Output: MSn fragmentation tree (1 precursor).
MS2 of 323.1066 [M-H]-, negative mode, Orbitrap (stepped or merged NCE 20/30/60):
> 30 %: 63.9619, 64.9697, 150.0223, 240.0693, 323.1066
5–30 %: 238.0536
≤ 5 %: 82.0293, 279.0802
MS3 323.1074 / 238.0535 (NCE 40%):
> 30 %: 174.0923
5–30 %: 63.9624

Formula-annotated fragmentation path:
C15H19N2O4S-, minus C4H7NO gives C11H12NO3S-
Based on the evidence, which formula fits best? C15H20N2O4S. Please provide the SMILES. c1c(S(=O)(=O)N2CCOCC2)ccc(C)c1C(=O)NC1CC1.
